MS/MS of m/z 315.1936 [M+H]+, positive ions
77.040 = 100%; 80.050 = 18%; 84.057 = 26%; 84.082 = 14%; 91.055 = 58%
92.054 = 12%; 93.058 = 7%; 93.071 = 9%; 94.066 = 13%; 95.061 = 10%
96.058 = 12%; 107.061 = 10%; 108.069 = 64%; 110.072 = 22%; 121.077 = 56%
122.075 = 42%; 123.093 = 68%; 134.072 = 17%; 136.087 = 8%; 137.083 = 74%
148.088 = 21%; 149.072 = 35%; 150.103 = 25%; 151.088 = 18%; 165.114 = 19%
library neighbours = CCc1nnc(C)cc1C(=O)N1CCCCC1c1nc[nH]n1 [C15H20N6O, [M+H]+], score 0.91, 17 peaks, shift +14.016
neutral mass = 314.1855
formula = C16H22N6O
precursor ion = C16H23N6O+
fragments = 137.083 C6H9N4+, 123.093 C7H11N2+, 108.069 C6H8N2+
name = 3-ethyl-6-methyl-4-[2-(5-methyl-1H-1,2,4-triazol-3-yl)piperidine-1-carbonyl]pyridazine
smiles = n1nc(C)cc(C(=O)N2CCCCC2c2n[nH]c(C)n2)c1CC
instrument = Bruker timsTOF Pro 2
collision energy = 60 eV
ccs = 176.3
